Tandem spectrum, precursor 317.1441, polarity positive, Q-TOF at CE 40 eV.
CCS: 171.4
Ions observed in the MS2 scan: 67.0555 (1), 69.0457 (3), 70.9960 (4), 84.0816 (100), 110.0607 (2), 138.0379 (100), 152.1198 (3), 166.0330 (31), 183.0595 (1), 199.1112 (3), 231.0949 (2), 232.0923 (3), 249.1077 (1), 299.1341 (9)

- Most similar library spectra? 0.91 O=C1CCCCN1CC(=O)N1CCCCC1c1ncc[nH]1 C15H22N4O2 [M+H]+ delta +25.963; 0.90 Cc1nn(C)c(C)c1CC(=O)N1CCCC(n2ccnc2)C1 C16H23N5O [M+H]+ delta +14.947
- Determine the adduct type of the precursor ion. [M+H]+
- Proposed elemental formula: C16H20N4OS
- Calculated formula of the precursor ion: C16H21N4OS+
- Identify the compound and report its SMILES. O=C(Cc1csc(C2CC2)n1)NC1CCCC1n1ccnc1
